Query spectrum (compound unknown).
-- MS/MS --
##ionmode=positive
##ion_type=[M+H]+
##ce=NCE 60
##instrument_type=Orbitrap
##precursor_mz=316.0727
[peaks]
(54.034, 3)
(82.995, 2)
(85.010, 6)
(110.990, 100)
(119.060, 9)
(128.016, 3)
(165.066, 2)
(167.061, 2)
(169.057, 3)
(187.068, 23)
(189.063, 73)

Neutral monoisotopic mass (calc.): 315.0653
Formula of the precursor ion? C13H13F3N3OS+
Which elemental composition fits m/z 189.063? C8H8F3N2+
Assigned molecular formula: C13H12F3N3OS
Index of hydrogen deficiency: 8
SMILES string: Cc1cc(C(F)(F)F)nc(CCNC(=O)c2ccsc2)n1
